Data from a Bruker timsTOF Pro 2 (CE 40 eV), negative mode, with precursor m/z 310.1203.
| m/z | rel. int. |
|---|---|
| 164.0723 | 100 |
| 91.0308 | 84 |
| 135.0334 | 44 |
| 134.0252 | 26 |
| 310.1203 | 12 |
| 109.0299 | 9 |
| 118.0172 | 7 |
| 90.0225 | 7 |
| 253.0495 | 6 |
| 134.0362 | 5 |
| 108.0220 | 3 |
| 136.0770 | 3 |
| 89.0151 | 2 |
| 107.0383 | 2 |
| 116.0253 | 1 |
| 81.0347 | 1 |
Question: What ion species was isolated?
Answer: [M-H]-
Question: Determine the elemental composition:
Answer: C17H17N3O3
Question: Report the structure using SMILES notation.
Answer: C(CC)(NC(=O)c1ccc(C#N)[nH]1)c1ccc2c(c1)OCCO2
